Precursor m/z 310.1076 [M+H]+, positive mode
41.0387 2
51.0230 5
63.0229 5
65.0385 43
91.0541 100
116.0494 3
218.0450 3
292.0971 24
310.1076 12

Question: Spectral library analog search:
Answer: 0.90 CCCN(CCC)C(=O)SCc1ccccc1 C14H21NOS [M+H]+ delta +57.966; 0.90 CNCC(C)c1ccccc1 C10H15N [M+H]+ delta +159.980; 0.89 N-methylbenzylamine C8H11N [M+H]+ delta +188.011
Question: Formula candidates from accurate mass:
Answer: C18H15NO4 (+0.7 ppm), C8H13F2N7O4 (+2.0 ppm), C11H12F5N5 (-3.1 ppm), C12H16N5O3P (+4.0 ppm); 22 CHNOPSFCl formulas within 5 ppm
Question: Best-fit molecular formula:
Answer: C18H15NO4
Question: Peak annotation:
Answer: 292.0971 C18H14NO3+, 218.0450 C11H8NO4+, 91.0541 C7H7+
Question: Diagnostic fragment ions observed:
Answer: 91.0541 = benzyl/tropylium
Question: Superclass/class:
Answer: Phenylpropanoids and polyketides / Coumarins and derivatives
Question: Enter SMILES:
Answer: c12ccc(N(C)Cc3ccccc3)cc1oc(=O)c(C(=O)O)c2
Question: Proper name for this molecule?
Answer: 7ACC2
Question: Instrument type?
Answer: Orbitrap ID-X, MSn scans merged into one pseudo-MS2
Question: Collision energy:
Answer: merged NCE 20/40/45/60
